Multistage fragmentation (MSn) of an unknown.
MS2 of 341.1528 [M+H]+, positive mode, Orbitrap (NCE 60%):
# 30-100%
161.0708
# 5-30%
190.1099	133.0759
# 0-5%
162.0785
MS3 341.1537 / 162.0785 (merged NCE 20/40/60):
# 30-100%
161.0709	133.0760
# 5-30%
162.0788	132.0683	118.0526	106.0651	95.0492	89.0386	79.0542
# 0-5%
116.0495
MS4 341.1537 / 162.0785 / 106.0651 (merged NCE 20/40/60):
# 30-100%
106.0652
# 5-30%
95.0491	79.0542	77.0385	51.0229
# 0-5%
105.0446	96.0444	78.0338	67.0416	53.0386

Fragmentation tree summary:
C16H25N2O4S+, minus C7H15O3S gives C9H10N2O+, minus C2H2NO gives C7H8N+
formula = C16H24N2O4S
smiles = CCN1C(=O)CCc2cc(NS(=O)(=O)CCOC(C)C)ccc21
